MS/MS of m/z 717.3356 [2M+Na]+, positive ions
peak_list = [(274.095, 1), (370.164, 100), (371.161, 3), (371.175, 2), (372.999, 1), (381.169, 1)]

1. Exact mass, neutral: 347.1746
2. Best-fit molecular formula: C20H21N5O
3. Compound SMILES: CN(Cc1cnn(C)c1)c1ncccc1C(=O)N1CCc2ccccc21
4. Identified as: 3-(2,3-dihydro-1H-indole-1-carbonyl)-N-methyl-N-[(1-methyl-1H-pyrazol-4-yl)methyl]pyridin-2-amine
5. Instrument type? Bruker timsTOF Pro 2
6. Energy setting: stepped 20/40/60 eV
7. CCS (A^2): 254.0
